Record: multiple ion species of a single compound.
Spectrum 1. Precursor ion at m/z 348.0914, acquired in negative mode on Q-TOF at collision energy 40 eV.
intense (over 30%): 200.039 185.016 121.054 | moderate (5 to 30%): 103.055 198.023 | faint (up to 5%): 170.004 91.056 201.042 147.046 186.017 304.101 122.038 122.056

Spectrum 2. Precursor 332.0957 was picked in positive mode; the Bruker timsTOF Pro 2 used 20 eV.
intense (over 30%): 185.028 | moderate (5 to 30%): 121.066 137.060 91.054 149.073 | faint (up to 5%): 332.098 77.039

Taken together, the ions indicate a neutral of 349.0987 from 348.0914 as [M-H]-, 349.0990 from 332.0957 as [M+H-H2O]+.
1. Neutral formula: C17H19NO5S
2. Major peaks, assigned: from the [M-H]- precursor, 200.039 C8H10NO3S-, 198.023 C8H8NO3S-, 185.016 C7H7NO3S-, 170.004 C7H6O3S-, 103.055 C8H7-
3. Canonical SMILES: c1cccc(C(=O)O)c1CCNS(=O)(=O)c1ccc(OC)c(C)c1
